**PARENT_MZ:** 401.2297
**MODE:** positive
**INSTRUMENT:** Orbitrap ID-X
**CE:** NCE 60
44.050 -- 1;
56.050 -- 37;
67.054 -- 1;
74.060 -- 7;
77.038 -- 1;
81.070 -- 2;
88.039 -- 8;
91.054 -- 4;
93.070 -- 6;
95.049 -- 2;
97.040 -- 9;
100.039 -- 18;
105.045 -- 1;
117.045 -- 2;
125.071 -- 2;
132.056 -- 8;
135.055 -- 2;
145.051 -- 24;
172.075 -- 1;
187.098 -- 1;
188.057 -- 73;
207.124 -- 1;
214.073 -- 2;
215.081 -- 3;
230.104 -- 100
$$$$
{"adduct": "[M+H]+", "neutral_mass": "400.2223", "precursor_ion": "C20H29N6O3+", "fragments": "230.104 C11H12N5O+; 188.057 C8H6N5O+; 56.050 C3H6N+", "formula": "C20H28N6O3", "rdbe": "10", "groups": "urea, pyrazole, pyrimidine", "smiles": "C1CC2(CCOCC2)OCCN1C(=O)Nc1cc(C(C)C)nn1-c1ncccn1"}
